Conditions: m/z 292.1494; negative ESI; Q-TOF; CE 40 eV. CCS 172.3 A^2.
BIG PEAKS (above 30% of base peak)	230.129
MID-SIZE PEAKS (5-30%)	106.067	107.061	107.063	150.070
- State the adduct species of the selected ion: [M-H]-
- Which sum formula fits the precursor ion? C15H22N3OS-
- Interpret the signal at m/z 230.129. C13H16N3O-
- To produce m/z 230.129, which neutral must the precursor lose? C2H6S
- Predicted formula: C15H23N3OS
- How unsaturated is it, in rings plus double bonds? 6
- SMILES: CCSC1CCCCN(C(=O)c2cc(C3CC3)[nH]n2)C1
- Compound: 1-(5-cyclopropyl-1H-pyrazole-3-carbonyl)-3-(ethylsulfanyl)azepane
